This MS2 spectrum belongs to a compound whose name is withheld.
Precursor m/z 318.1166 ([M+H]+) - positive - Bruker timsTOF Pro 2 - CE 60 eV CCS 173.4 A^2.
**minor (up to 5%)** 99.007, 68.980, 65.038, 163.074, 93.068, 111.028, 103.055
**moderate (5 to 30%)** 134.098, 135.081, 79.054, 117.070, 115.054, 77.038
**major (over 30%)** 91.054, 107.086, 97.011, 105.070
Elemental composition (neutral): C17H19NO3S. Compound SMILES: O=C(CCc1cccs1)NC(C(=O)O)c1ccc(C)c(C)c1.
